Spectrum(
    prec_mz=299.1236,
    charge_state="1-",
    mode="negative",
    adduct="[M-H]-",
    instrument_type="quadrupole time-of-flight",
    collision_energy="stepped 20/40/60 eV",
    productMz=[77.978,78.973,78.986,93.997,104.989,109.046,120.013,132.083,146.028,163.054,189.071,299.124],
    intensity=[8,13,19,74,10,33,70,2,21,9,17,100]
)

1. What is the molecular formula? C14H21FN2O2S
2. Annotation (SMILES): CC(Cc1ccccc1F)NC1CC(NS(C)(=O)=O)C1
